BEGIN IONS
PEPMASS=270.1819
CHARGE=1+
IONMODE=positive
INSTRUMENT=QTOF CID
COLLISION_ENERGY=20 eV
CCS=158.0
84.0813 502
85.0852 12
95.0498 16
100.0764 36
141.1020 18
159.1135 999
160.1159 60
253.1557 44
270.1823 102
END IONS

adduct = [M+H]+
neutral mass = 269.1739
precursor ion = C13H24N3O3+
fragments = 253.1557 C13H21N2O3+; 159.1135 C7H15N2O2+; 100.0764 C5H10NO+; 84.0813 C5H10N+
neutral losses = H3N (ammonia) to 253.1557
diagnostic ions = 100.0764 = methylene-morpholinium
formula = C13H23N3O3
rdbe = 4
groups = amide, primary amine, morpholine
smiles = CC(=O)NCC1CN(C(=O)C2(N)CCCC2)CCO1
